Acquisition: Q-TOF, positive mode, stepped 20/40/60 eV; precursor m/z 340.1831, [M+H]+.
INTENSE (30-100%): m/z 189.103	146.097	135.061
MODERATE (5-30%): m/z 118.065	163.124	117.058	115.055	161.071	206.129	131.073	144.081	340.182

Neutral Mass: 339.1747
Precursor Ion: C20H23FN3O+
Fragments: 206.129 C11H16N3O+; 189.103 C11H13N2O+; 161.071 C9H9N2O+; 146.097 C10H12N+; 135.061 C9H8F+; 118.065 C8H8N+; 117.058 C8H7N+; 115.055 C9H7+
Formula: C20H22FN3O
Rdbe: 11
Groups: urea, benzene ring, pyridine, aryl fluoride
Smiles: O=C(NCC1(c2ccccn2)CCC1)NC1CCc2cc(F)ccc21
